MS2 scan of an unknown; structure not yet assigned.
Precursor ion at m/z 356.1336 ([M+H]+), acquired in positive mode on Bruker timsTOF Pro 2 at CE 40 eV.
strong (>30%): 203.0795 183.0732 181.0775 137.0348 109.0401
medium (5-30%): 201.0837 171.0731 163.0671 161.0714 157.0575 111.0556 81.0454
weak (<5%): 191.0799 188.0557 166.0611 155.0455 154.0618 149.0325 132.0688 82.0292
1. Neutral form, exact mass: 355.1256
2. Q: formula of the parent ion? C15H17F3N5O2+
3. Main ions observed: 203.0795 C9H10F3N2+; 183.0732 C9H9F2N2+; 137.0348 C6H5N2O2+
4. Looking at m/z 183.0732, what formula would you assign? C9H9F2N2+
5. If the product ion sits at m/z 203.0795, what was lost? C6H7N3O2
6. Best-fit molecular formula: C15H16F3N5O2
7. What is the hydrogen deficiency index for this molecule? 9
8. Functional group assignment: amide; methoxy; piperidine; imidazole; trifluoromethyl
9. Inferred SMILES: COc1ccc(C(=O)N2CCCC(c3ncc(C(F)(F)F)[nH]3)C2)nn1
